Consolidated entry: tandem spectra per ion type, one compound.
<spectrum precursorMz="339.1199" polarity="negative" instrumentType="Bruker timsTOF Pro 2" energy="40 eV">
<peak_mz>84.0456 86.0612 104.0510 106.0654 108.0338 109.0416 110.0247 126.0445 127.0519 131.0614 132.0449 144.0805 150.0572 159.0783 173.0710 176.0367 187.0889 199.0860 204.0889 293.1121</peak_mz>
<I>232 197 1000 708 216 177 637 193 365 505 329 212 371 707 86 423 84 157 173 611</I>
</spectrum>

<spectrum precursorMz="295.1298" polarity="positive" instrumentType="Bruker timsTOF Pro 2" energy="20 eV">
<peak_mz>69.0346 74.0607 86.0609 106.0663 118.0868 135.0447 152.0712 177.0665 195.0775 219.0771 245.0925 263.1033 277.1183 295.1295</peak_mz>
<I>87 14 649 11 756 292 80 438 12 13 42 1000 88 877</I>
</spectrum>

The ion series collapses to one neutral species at 294.1217 from 339.1199 as [M+HCOO]-; 294.1225 from 295.1298 as [M+H]+.
Formula: C14H18N2O5
Fragments: from the [M+H]+ precursor, 263.1033 C13H15N2O4+, 177.0665 C9H9N2O2+, 135.0447 C8H7O2+, 118.0868 C5H12NO2+, 86.0609 C4H8NO+
Smiles: COC1COCC1NC(=O)NCc1cccc(C(=O)O)c1
